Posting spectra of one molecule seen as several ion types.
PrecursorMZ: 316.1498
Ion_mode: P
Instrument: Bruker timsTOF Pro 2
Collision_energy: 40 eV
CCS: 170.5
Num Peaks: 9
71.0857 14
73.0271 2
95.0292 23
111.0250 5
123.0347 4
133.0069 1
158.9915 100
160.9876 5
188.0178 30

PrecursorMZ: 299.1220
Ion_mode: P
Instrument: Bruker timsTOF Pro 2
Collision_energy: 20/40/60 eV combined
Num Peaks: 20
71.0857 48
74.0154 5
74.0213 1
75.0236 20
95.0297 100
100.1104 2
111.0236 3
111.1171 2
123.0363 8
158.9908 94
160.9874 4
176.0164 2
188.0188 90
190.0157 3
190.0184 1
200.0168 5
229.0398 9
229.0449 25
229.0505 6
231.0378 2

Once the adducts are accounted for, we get 298.1160 from 316.1498 as [M+NH4]+, 298.1147 from 299.1220 as [M+H]+.
FORMULA: C14H19FN2O2S
FRAGMENTS: from the [M+NH4]+ precursor, 188.0178 C7H7FNO2S+; 158.9915 C6H4FO2S+; 95.0292 C6H4F+; 71.0857 C5H11+
SMILES: CC(C)(C)CN(CCC#N)S(=O)(=O)c1ccccc1F
